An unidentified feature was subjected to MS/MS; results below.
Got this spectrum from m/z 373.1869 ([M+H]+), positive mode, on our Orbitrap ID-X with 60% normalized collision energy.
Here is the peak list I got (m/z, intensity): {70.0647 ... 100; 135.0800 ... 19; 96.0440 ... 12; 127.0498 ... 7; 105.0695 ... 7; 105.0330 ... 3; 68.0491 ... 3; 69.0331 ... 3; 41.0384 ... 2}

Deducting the [M+H]+ adduct from the precursor gives 373.1869 - 1.0073 = 372.1796 Da.
Within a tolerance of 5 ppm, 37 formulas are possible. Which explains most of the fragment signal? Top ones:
C19H24N4O4 -0.4 ppm, 100%
C14H25ClN8O2 +1.9 ppm, 100%
C12H24N10O2S -2.2 ppm, 100%
Tie-break: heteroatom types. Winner C19H24N4O4 (-0.4 ppm, RDBE 10); runner-up C14H25ClN8O2 needs more element kinds.
Assign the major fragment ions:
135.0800 C9H11O+, loss of C10H14N4O3
127.0498 C5H7N2O2+, loss of C14H18N2O2
105.0695 C8H9+, loss of C11H16N4O4
105.0330 C7H5O+, loss of C12H20N4O3
96.0440 C5H6NO+, loss of C14H19N3O3
70.0647 C4H8N+, loss of C15H17N3O4; pyrrolinium (proline/pyrrolidine immonium)
68.0491 C4H6N+, loss of C15H19N3O4
It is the C19H24N4O4 compound drawn as COc1ccc(CCNC(=O)N2CCC(Oc3nccnc3OC)C2)cc1.
